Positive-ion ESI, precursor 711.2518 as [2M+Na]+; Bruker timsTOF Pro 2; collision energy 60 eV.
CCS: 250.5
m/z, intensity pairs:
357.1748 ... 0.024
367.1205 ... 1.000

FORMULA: C17H20N4O2S
